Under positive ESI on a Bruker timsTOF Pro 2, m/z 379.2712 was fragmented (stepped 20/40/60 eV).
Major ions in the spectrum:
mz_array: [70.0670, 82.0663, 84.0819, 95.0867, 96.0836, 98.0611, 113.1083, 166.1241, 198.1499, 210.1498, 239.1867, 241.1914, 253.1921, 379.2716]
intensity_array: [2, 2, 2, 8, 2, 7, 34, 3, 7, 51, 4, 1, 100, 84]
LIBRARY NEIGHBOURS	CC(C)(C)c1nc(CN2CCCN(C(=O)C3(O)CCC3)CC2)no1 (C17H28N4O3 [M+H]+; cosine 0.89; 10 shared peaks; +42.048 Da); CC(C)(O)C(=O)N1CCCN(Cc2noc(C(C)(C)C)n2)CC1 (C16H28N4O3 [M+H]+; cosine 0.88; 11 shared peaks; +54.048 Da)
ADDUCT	[M+H]+
FORMULA	C20H34N4O3
SMILES	C(=O)(C(O)C1CCCCC1)N1CCCN(Cc2noc(C(C)(C)C)n2)CC1
